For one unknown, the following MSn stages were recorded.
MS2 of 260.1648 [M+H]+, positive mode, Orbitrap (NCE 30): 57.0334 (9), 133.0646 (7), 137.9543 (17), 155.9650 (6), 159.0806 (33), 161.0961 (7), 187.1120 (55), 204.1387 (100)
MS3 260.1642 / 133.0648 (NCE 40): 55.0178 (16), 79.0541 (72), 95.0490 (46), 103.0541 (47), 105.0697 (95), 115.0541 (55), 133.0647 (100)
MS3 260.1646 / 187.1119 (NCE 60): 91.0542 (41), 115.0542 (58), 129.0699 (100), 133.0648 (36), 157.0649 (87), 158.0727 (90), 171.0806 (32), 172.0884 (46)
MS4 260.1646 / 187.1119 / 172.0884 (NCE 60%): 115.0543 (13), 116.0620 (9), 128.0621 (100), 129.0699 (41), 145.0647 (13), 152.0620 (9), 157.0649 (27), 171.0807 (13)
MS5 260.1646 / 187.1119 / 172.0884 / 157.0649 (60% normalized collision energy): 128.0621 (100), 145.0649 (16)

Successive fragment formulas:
C16H22NO2+, minus C7H13NO gives C9H9O+
C16H22NO2+, minus C3H7NO gives C13H15O+, minus CH3 gives C12H12O+, minus CH3 gives C11H9O+
FORMULA: C16H21NO2
NAME: Ramelteon
SMILES: C1(CCNC(=O)CC)CCc2ccc3c(c21)CCO3
